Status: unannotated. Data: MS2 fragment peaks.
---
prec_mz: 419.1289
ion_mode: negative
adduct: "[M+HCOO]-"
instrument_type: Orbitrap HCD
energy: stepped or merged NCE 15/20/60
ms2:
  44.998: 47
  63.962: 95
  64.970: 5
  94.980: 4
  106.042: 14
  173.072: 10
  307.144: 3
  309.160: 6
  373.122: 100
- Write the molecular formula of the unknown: C19H22N2O4S
- What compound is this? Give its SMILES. CCOc1ccc(CC(=O)Nc2ccc(N3CCCS3(=O)=O)cc2)cc1
